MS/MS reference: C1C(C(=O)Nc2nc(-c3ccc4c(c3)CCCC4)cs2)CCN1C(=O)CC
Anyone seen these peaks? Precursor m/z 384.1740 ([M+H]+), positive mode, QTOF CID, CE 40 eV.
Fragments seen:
s (> 30 %) at m/z 231.0958 [C13H15N2S+].
m (5–30 %) at m/z 98.0604 [C5H8NO+],243.0957 [C14H15N2S+],233.0929.
w (≤ 5 %) at m/z 328.1474 [C18H22N3OS+],70.0654 [C4H8N+],311.1250,257.0745 [C14H13N2OS+],310.1384 [C18H20N3S+].
CCS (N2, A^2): 197.1
